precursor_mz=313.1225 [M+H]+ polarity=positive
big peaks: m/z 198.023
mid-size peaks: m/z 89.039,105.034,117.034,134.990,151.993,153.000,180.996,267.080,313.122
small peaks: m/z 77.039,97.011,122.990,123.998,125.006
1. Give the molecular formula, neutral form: C14H20N2O4S
2. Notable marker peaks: 105.034 = benzoyl, 77.039 = phenyl
3. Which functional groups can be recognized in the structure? amide; sulfonamide; benzene ring
4. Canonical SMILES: CCOC1CC(NC(=O)c2cc(C)ccc2S(N)(=O)=O)C1
5. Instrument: Bruker timsTOF Pro 2
6. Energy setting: 20/40/60 eV combined
7. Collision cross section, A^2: 177.8
